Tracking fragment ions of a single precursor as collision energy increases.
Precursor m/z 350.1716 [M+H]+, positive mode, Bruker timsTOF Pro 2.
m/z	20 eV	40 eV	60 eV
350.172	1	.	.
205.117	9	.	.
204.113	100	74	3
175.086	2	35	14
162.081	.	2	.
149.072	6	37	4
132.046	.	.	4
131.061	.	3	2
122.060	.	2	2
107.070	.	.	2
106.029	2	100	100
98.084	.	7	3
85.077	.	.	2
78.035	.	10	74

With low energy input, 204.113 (C11H14N3O+) is the prominent product ion; with high energy input, 106.029 (C6H4NO+) is.
Peak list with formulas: 204.113 C11H14N3O+; 175.086 C10H11N2O+; 149.072 C8H9N2O+; 106.029 C6H4NO+; 78.035 C5H4N+. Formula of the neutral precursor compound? C18H19N7O. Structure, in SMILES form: O=C(c1cccnc1)N1CCN(Cc2nnnn2-c2ccccc2)CC1.
